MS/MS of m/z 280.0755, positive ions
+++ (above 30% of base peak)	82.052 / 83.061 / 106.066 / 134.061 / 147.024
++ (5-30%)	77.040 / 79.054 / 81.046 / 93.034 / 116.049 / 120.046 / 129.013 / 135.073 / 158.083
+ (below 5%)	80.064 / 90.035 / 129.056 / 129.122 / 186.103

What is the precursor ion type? [M+H]+. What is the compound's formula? C12H13N3O3S. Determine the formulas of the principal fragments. 134.061 C8H8NO+, 106.066 C7H8N+, 83.061 C4H7N2+, 82.052 C4H6N2+, 79.054 C6H7+. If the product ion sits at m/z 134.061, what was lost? C4H6N2O2S. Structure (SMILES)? c1(S(=O)(=O)N2CCOc3ccccc32)cn[nH]c1C. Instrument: Bruker timsTOF Pro 2. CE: 40 eV. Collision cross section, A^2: 160.9.
